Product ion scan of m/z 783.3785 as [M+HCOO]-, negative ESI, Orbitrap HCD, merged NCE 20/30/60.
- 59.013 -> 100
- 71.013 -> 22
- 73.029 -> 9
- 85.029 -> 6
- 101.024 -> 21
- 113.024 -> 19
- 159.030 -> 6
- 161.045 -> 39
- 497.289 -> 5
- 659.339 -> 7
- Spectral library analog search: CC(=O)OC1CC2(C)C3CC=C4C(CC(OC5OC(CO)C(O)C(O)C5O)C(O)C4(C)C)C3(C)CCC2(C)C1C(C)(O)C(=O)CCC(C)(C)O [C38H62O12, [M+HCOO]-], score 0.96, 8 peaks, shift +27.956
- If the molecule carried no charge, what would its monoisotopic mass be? 738.3827
- Empirical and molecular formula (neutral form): C38H58O14
- Assigned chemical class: Steroids and steroid derivatives / Steroid lactones
- Biosynthetic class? Terpenoids > Steroids
- Which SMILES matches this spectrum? COC1CC(OC2CCC3(C)C(CCC4C3CCC3(C)C(C5=CC(=O)OC5)C(OC(C)=O)CC43O)C2)OC(C)C1OC1OC(CO)C(O)C(O)C1O
- Any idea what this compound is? Urechitoxin
- Family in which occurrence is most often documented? Apocynaceae
